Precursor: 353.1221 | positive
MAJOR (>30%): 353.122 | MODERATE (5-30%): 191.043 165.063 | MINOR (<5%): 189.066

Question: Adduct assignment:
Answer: [M+H]+
Question: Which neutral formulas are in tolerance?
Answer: C16H15F3N4O2 (+0.3 ppm), C15H26Cl2N2OS (+1.5 ppm), C13H24F4O2S2 (-1.6 ppm), C13H19ClF6N2 (+2.1 ppm), C10H21Cl2F3N6 (-2.4 ppm); 50 CHNOPSFCl formulas within 5 ppm
Question: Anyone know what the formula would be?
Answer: C16H15F3N4O2
Question: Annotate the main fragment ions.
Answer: 191.043 C7H6F3N2O+; 165.063 C6H8F3N2+
Question: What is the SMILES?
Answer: Cc1nn(CC(F)(F)F)cc1C(=O)Nc1ccc2c(c1)C(=O)NCC2
Question: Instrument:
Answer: Orbitrap ID-X
Question: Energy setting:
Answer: NCE 20
